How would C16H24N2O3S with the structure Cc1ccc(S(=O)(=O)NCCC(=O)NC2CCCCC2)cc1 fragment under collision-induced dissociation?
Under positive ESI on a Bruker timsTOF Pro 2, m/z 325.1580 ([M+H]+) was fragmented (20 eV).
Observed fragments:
83.085 | 2 <C6H11+>
100.112 | 29 <C6H14N+>
139.022 | 13 <C7H7OS+>
155.016 | 12 <C7H7O2S+>
184.043 | 100 <C8H10NO2S+>
186.041 | 6
225.070 | 5 <C10H13N2O2S+>
226.054 | 40 <C10H12NO3S+>
228.052 | 3
243.080 | 28 <C10H15N2O3S+>
307.146 | 3 <C16H23N2O2S+>
325.158 | 70 <C16H25N2O3S+>
Collision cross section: 181.6
